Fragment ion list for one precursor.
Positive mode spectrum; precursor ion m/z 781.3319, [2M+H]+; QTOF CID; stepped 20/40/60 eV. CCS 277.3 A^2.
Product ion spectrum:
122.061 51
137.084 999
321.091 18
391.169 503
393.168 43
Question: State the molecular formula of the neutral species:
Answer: C20H26N2O4S
Question: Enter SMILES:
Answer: O=S(=O)(c1ccc(C(=O)NC(C)(C)CC)cc1)N(C)c1ccccc1OC
Question: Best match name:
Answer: 4-[(2-methoxyphenyl)(methyl)sulfamoyl]-N-(2-methylbutan-2-yl)benzamide
